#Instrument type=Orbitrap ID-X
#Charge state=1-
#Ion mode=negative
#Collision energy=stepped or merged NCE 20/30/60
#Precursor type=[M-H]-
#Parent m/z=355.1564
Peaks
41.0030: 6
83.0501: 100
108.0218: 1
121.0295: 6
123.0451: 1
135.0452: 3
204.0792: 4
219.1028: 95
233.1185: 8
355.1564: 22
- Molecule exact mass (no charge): 356.1624
- Formula, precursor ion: C21H23O5-
- Exercise: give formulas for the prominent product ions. 233.1185 C14H17O3-; 219.1028 C13H15O3-; 83.0501 C5H7O-
- Which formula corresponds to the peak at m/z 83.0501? C5H7O-
- Assign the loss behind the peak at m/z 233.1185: C7H6O2
- Suggest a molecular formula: C21H24O5
- How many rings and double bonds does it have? 10
- Predicted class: Phenylpropanoids and polyketides / Diarylheptanoids
- Biosynthetic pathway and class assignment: Shikimates and Phenylpropanoids; Diarylheptanoids; Linear diarylheptanoids
- Annotated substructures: ketone; phenol; methoxy; benzene ring
- Output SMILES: O=C(C=CCCc1ccc(O)c(OC)c1)CCc1ccc(O)c(OC)c1
- Which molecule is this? Gingerenone A
